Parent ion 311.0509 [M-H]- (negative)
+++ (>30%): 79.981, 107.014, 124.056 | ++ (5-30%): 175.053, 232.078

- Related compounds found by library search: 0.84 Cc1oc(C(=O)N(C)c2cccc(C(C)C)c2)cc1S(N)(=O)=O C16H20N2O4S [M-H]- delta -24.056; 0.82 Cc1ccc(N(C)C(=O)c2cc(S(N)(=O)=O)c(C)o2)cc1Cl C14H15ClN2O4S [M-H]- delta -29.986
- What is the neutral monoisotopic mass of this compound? 312.0580
- Candidate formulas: C13H13FN2O4S (+0.5 ppm), C12H15ClF2O5 (+1.8 ppm), C8H17ClN6OS2 (-3.9 ppm), C11H19Cl2N2O2P (+6.6 ppm), C11H12F4N2O2S (+8.4 ppm); 79 CHNOPSFCl formulas within 10 ppm
- Formula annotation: C13H13FN2O4S
- Detected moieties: amide; sulfonamide; benzene ring; furan; aryl fluoride
- Any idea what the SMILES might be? Cc1oc(C(=O)N(C)c2ccc(F)cc2)cc1S(N)(=O)=O
- MS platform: Bruker timsTOF Pro 2
- Energy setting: 40 eV
- Collision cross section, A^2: 174.1
